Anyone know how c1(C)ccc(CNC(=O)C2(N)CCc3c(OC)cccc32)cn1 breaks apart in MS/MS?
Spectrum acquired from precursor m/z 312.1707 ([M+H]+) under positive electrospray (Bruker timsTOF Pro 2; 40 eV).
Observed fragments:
ms2 <- data.frame(mz = c(77.039, 79.055, 91.055, 106.066, 107.073, 115.055, 117.070, 121.077, 123.092, 131.050, 132.058, 145.065, 147.081, 149.071, 162.092, 173.060, 250.123, 262.110, 267.151, 295.145),
  y = c(7, 6, 4, 100, 51, 22, 4, 20, 9, 4, 9, 51, 15, 62, 6, 67, 9, 4, 4, 29))
Ion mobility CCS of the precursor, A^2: 174.5
